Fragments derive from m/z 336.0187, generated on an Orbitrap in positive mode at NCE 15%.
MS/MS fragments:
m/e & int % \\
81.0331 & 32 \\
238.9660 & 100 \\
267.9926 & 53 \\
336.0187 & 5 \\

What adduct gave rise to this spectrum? [M+H]+. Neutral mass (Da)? 335.0116. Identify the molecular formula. C16H11Cl2NO3. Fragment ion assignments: 267.9926 C12H8Cl2NO2+; 238.9660 C11H5Cl2O2+; 81.0331 C5H5O+. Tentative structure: c1(-c2ccc(Cl)c(Cl)c2)ccc(C(=O)NCc2ccco2)o1.
